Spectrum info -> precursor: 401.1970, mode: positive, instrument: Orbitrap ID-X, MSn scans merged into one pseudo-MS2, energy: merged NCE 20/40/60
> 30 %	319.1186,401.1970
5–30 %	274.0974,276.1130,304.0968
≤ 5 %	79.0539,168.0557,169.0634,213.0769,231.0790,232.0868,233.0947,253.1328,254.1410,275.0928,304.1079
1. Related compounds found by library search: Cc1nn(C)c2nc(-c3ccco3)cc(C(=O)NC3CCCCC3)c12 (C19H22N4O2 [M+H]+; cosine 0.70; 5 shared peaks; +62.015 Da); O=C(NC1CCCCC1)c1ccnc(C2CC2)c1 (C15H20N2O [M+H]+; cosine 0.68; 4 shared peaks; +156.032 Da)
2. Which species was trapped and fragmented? [M+H]+
3. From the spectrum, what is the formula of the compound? C24H24N4O2
4. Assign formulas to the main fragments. 319.1186 C18H15N4O2+, 304.1079 C18H14N3O2+, 276.1130 C17H14N3O+, 274.0974 C17H12N3O+, 232.0868 C15H10N3+, 169.0634 C10H7N3+, 79.0539 C6H7+
5. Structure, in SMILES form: Cc1ccc(-n2[nH]c3c(cnc4ccc(C(=O)NC5CCCCC5)cc43)c2=O)cc1
